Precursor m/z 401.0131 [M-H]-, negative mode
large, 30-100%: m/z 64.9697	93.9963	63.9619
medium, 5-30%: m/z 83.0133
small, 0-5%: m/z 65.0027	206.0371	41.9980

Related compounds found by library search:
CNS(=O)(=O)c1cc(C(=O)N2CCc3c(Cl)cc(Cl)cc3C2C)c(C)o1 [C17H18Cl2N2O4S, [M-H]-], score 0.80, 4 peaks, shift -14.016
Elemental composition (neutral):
C16H16Cl2N2O4S
What's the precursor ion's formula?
C16H15Cl2N2O4S-
How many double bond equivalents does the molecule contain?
9
Can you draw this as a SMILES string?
CNS(=O)(=O)c1cc(C(=O)N2CCc3c(Cl)cc(Cl)cc3C2)c(C)o1
Name:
4-(5,7-dichloro-1,2,3,4-tetrahydroisoquinoline-2-carbonyl)-N,5-dimethylfuran-2-sulfonamide
Instrument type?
Orbitrap ID-X
Energy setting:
NCE 60
